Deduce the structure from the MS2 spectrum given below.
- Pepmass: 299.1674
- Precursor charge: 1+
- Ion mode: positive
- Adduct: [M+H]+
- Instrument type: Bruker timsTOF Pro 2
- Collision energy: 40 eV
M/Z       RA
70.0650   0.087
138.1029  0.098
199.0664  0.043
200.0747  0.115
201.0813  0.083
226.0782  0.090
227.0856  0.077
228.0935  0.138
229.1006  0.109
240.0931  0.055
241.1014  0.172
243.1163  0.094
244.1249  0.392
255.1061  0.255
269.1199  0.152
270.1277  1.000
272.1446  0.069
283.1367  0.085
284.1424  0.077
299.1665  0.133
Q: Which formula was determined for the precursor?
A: C17H20FN4+
Q: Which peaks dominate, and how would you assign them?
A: 284.1424 C16H17FN4+; 283.1367 C16H16FN4+; 270.1277 C15H15FN4+; 269.1199 C15H14FN4+; 255.1061 C14H12FN4+; 241.1014 C14H12FN3+; 228.0935 C13H11FN3+; 226.0782 C13H9FN3+
Q: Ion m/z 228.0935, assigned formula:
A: C13H11FN3+
Q: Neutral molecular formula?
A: C17H19FN4
Q: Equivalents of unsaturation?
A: 10
Q: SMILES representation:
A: CCc1nn2c(N(C)C)cc(C)nc2c1-c1ccc(F)cc1
